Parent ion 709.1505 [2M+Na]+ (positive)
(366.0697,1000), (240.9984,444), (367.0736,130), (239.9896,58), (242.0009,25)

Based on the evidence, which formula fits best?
C14H15F2N3O3S
Ring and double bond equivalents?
8
Which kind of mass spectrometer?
Bruker timsTOF Pro 2
CE:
20/40/60 eV combined
CCS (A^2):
246.3
